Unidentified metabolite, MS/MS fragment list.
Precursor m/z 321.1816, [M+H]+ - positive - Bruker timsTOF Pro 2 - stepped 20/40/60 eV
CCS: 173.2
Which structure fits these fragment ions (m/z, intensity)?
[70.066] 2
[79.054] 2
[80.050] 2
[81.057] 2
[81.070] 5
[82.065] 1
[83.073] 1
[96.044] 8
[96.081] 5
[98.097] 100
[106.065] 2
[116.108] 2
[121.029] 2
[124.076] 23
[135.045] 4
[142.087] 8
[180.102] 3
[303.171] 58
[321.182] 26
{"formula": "C17H24N2O4", "groups": "alcohol; urea; benzene ring; piperidine", "name": "N-[2-(2,3-dihydro-1,4-benzodioxin-2-yl)ethyl]-3-hydroxy-3-methylpiperidine-1-carboxamide", "smiles": "CC1(O)CCCN(C(=O)NCCC2COc3ccccc3O2)C1"}
